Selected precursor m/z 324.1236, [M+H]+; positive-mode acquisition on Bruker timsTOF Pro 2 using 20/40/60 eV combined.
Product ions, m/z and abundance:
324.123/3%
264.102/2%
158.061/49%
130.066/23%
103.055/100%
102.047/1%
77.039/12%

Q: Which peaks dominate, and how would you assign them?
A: 158.061 C10H8NO+, 130.066 C9H8N+, 103.055 C8H7+, 77.039 C6H5+
Q: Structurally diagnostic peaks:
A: 77.039 = phenyl
Q: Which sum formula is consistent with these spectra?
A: C19H17NO4
Q: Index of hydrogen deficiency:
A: 12
Q: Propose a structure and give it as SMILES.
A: COC(=O)Cc1ccc(OCc2coc(-c3ccccc3)n2)cc1
